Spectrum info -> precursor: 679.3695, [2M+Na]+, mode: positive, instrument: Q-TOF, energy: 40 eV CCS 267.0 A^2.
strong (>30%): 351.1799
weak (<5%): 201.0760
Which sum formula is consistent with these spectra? C18H24N4O2. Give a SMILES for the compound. C=CC1(CC(=O)Nc2n[nH]c3cc(C)n(C)c(=O)c23)CCCCC1.
